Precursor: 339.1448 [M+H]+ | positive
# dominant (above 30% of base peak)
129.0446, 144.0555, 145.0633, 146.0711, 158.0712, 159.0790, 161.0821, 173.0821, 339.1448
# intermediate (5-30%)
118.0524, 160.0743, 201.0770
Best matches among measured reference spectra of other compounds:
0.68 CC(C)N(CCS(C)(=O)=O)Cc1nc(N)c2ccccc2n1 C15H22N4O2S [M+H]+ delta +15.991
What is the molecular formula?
C18H18N4O3
What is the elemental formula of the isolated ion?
C18H19N4O3+
Which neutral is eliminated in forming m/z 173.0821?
C9H10O3
Groups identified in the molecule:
amide; benzene ring
Can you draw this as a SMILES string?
CCOc1ccccc1OCC(=O)NN=C1N=C(N)c2ccccc21
MS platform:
Orbitrap ID-X, MSn scans merged into one pseudo-MS2
Which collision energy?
NCE 20/30/40/60 merged
